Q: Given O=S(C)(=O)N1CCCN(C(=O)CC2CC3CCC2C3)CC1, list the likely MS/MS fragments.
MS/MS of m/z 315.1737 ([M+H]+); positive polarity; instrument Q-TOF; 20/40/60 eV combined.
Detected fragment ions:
strong (>30%): 179.0857 315.1743 [C15H27N2O3S+]
medium (5-30%): 95.0865 [C7H11+] 101.1083 [C5H13N2+] 109.1023 [C8H13+]
weak (<5%): 99.0926 [C5H11N2+] 137.0970 [C9H13O+]
CCS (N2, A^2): 170.7
